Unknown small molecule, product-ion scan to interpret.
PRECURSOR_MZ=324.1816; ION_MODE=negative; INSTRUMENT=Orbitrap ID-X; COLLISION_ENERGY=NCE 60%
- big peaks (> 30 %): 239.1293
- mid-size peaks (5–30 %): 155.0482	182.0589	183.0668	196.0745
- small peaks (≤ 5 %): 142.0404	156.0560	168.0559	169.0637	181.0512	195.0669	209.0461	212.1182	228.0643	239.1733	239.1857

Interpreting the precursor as [M-H]- gives M = 324.1816 + 1.0073, i.e. 325.1889 Da.
Within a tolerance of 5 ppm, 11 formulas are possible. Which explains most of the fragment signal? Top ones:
C13H23F4N5 -0.3 ppm, 83%
C10H27N7O3S -2.3 ppm, 56%
C14H28FNO6 -3.7 ppm, 87%
C18H23N5O -4.3 ppm, 98%
Checked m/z 168.0559 again - fits C10H6N3- under C18H23N5O, nothing fits under C14H28FNO6.
C18H23N5O explains the most fragment signal, so it is taken as the formula (-4.3 ppm, 10 rings plus double bonds).
Here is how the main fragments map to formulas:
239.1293 C14H15N4-, loss of C4H7NO
196.0745 C11H8N4-, loss of C7H14NO
183.0668 C10H7N4-, loss of C8H15NO
182.0589 C10H6N4-, loss of C8H16NO
168.0559 C10H6N3-, loss of C8H16N2O
Fragment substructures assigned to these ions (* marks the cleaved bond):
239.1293 *c1c(N)n(CC(C)C)c2nc3ccccc3nc12
196.0745 *Cn1c(N)c(*)c2nc3ccccc3nc21
183.0668 *c1c(N)n(*)c2nc3ccccc3nc12
182.0589 *c1c(N)n(*)c2nc3ccccc3nc12
Correct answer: n1c2ccccc2nc2c(C(=O)NCCC)c(N)n(CC(C)C)c12 with formula C18H23N5O
